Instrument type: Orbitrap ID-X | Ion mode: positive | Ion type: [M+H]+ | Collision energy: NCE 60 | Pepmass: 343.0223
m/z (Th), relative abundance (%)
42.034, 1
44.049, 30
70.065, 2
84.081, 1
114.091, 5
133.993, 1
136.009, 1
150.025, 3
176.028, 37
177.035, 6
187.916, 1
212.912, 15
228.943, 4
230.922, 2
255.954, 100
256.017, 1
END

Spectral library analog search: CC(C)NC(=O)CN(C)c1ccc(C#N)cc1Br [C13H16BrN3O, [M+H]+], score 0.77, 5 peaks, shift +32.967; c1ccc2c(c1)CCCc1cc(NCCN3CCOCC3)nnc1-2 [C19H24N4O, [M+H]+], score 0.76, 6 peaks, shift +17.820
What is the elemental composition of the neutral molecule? C12H15BrN4OS
What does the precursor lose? C4H9NO (morpholine) to 255.954
SMILES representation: Brc1cc2ncnc(NCCN3CCOCC3)c2s1
What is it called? 6-bromo-N-[2-(morpholin-4-yl)ethyl]thieno[3,2-d]pyrimidin-4-amine
